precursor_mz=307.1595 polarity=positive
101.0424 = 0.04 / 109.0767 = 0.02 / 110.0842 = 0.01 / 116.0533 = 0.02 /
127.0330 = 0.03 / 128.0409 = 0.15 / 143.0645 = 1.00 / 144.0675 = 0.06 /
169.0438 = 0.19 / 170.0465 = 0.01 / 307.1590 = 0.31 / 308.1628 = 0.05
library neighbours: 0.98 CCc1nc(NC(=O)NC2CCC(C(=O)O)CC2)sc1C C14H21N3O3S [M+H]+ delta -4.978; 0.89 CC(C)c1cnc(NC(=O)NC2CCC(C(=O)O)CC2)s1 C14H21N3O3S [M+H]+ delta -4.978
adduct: [M+H]+
candidate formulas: C15H22N4OS (+2.6 ppm), C20H19FN2 (-3.3 ppm), C16H23N2O2P (+8.2 ppm); 27 CHNOPSFCl formulas within 10 ppm
formula: C15H22N4OS
precursor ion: C15H23N4OS+
fragments: 169.0438 C7H9N2OS+; 143.0645 C6H11N2S+; 128.0409 C5H8N2S+; 127.0330 C5H7N2S+
smiles: CCc1nc(NC(=O)NCC2CCC(C#N)CC2)sc1C
instrument: Bruker timsTOF Pro 2
collision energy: 20/40/60 eV combined
ccs: 183.9
